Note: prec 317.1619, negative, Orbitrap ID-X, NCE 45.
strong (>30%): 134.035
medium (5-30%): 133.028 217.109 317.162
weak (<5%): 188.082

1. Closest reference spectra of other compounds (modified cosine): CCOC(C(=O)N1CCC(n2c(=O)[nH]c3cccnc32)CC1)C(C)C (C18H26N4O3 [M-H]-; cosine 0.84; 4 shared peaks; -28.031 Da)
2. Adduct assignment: [M-H]-
3. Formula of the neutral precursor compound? C16H22N4O3
4. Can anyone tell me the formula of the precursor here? C16H21N4O3-
5. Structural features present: amide; pyridine; piperidine; imidazole
6. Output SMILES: CCCOCC(=O)N1CCC(n2c(=O)[nH]c3cccnc32)CC1
